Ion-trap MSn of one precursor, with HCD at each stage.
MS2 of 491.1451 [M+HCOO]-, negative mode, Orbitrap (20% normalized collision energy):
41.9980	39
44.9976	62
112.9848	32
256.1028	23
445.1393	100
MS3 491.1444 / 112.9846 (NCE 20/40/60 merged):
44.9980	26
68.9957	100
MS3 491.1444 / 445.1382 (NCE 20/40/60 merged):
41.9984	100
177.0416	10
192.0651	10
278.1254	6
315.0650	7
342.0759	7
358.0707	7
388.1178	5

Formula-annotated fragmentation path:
C21H24ClN6O6-, minus CH2O2 gives C20H22ClN6O4-
Q: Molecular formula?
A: C20H23ClN6O4
Q: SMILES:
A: Cn1c(=O)n(Cc2ccc(Cl)cc2)c(=O)c2c1nc(CN1CCOCC1)n2CC(N)=O
